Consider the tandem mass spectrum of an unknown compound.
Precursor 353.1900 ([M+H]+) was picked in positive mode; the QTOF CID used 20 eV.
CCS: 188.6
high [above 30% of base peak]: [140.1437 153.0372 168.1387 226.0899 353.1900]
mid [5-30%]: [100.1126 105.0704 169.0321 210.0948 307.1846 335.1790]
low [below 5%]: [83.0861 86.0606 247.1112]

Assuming [M+H]+, what neutral mass results? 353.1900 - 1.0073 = 352.1827 Da.
46 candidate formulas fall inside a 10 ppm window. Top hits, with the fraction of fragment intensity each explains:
C18H28N2O3S +1.9 ppm, 98%
C10H24N8O6 +2.4 ppm, 95%
C12H29N6O2PS +4.8 ppm, 95%
Selected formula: C18H28N2O3S (error +1.9 ppm, RDBE 6).
The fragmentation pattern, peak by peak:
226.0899 C11H16NO2S+, loss of C7H13NO
169.0321 C8H9O2S+, loss of C10H20N2O
168.1387 C10H18NO+, loss of C8H11NO2S
153.0372 C8H9OS+, loss of C10H20N2O2
140.1437 C9H18N+, loss of C9H11NO3S
105.0704 C8H9+, loss of C10H20N2O3S
100.1126 C6H14N+, loss of C12H15NO3S
Putative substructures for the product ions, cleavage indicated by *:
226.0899 *C(C)(C)NS(=O)(=O)c1cc(C)ccc1C
169.0321 *S(=O)(=O)c1cc(C)ccc1C
168.1387 *C(C)(C)C(=O)NCC1CCCC1
105.0704 *c1cc(C)ccc1C
All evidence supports C18H28N2O3S with the connectivity c1(C)ccc(C)c(S(=O)(=O)NC(C)(C)C(=O)NCC2CCCC2)c1.
